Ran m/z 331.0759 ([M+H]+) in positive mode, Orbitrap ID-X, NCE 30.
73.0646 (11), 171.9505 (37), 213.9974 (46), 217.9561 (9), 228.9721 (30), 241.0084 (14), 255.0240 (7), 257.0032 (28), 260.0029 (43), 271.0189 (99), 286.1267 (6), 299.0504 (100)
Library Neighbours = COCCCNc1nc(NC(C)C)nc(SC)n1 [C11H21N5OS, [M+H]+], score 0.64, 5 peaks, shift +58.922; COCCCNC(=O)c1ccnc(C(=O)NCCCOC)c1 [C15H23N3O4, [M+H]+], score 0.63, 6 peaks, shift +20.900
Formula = C12H19BrN4O2
Fragments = 299.0504 C11H16BrN4O+, 271.0189 C9H12BrN4O+, 213.9974 C7H9BrN3+
Smiles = COCCCNC(=O)c1nc(NC(C)C)ncc1Br
